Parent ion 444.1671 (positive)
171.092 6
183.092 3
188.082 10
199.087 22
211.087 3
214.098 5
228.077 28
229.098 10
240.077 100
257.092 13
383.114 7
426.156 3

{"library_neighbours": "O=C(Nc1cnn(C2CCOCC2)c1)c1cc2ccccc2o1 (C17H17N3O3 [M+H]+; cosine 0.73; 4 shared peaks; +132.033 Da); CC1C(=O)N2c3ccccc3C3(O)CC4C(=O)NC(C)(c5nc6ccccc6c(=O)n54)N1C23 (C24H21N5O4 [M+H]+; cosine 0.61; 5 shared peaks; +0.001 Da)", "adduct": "[M+H]+", "formula": "C24H21N5O4", "class": "Diazanaphthalenes / Benzodiazines", "name": "Cottoquinazoline F", "smiles": "CC1NC2N(C1=O)c1ccccc1C21CC2C(=O)N(C)C(O1)c1nc3ccccc3c(=O)n12", "instrument": "Orbitrap ID-X", "collision_energy": "NCE 30%"}
